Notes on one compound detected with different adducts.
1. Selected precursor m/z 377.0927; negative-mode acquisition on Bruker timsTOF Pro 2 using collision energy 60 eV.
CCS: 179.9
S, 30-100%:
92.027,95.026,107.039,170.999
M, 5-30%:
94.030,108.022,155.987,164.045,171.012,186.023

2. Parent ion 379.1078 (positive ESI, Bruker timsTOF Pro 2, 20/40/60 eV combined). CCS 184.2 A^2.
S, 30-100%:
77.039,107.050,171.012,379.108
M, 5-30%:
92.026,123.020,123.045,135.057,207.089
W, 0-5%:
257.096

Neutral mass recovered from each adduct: 378.1000 from 377.0927 as [M-H]-, 378.1005 from 379.1078 as [M+H]+.
{"formula": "C16H18N4O5S", "fragments": "from the [M+H]+ precursor, 207.089 C9H11N4O2+, 171.012 C7H7O3S+, 123.020 C5H3N2O2+, 107.050 C7H7O+, 77.039 C6H5+", "smiles": "COc1ccc(S(=O)(=O)N2CCN(C(=O)c3ccc(=O)[nH]n3)CC2)cc1"}
